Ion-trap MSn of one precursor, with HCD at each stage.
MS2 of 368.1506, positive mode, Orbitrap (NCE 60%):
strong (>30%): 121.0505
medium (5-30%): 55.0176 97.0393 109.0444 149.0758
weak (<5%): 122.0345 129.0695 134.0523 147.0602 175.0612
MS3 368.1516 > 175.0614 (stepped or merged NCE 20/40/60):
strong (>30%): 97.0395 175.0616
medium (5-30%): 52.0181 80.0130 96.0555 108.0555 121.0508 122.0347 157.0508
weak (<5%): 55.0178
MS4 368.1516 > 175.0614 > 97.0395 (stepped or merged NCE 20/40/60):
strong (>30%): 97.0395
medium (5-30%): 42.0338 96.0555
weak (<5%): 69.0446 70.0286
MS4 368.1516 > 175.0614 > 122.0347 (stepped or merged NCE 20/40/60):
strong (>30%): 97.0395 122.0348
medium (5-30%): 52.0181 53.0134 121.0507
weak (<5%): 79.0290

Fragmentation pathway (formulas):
C19H19FN5O2+ -(C11H12FNO)-> C8H7N4O+ -(C4H2N2)-> C4H5N2O+
C19H19FN5O2+ -(C11H12FNO)-> C8H7N4O+ -(C3H3N)-> C5H4N3O+
- Adduct: [M+H]+
- What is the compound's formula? C19H18FN5O2
- Any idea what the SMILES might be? O=C(CCc1nc(-c2ncccn2)no1)N1CCCC1c1cccc(F)c1
